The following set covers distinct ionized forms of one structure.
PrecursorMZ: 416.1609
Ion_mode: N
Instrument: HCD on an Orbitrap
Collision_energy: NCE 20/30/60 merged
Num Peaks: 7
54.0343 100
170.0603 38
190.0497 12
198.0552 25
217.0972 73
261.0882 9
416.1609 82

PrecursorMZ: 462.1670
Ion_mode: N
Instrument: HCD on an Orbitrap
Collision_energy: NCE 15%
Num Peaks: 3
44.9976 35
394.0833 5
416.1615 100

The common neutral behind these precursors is 417.1682 from 416.1609 as [M-H]-; 417.1688 from 462.1670 as [M+HCOO]-.
- Which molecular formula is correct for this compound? C24H23N3O4
- Write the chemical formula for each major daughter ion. from the [M+HCOO]- precursor, 416.1615 C24H22N3O4-
- Give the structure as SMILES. COc1ccc(OC)c(-c2cc(C(=O)NCc3ccc(-c4ccoc4)cc3)n(C)n2)c1
